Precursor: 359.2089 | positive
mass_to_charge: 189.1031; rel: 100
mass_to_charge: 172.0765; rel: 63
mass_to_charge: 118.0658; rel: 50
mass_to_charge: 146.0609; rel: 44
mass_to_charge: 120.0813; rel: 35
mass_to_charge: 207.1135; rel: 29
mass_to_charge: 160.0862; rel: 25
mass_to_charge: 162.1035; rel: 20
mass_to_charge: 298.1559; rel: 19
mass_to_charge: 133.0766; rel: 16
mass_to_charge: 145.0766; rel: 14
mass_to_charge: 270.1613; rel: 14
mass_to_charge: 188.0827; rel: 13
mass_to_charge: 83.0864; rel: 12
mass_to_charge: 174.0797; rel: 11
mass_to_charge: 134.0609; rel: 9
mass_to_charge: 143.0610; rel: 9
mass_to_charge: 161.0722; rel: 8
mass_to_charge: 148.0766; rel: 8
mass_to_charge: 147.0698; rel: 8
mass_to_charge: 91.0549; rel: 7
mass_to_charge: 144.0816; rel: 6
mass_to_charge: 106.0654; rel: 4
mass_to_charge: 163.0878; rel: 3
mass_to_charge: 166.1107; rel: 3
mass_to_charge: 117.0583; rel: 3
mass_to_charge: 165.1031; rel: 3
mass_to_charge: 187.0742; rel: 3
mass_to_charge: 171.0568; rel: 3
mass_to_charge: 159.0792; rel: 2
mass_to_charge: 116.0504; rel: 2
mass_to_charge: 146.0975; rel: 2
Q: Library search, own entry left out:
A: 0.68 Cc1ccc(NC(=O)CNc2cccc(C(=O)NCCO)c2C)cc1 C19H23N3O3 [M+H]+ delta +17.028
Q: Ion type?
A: [M+H]+
Q: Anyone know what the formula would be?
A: C19H26N4O3
Q: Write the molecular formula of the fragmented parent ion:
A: C19H27N4O3+
Q: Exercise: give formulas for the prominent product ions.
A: 207.1135 C11H15N2O2+; 189.1031 C11H13N2O+; 172.0765 C11H10NO+; 162.1035 C9H12N3+; 160.0862 C9H10N3+; 146.0609 C9H8NO+; 120.0813 C8H10N+; 118.0658 C8H8N+
Q: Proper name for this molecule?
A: 3-{[(5-cyclohexyl-1,2,4-oxadiazol-3-yl)methyl]amino}-N-(2-hydroxyethyl)-2-methylbenzamide
Q: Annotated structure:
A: Cc1c(NCc2noc(C3CCCCC3)n2)cccc1C(=O)NCCO
Q: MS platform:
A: Bruker timsTOF Pro 2
Q: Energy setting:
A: 40 eV
Q: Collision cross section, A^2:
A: 198.9
